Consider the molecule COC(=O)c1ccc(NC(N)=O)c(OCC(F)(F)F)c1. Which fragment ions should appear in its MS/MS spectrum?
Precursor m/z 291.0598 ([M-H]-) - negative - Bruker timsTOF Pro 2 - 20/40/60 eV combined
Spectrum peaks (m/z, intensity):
mz	I	Annotation
208.0420	100	C10H7FNO3-
160.0406	98	C9H6NO2-
174.0197	43	C9H4NO3-
130.0299	37	C8H4NO-
106.0302	32
101.0272	31	C7H3N-
228.0481	27	C10H8F2NO3-
188.0351	21	C10H6NO3-
187.0281	17
150.0194	14
165.0434	12	C8H7NO3-
145.0167	12	C8H3NO2-
144.0453	11
102.0347	11	C7H4N-
149.0276	11
248.0539	11	C10H9F3NO3-
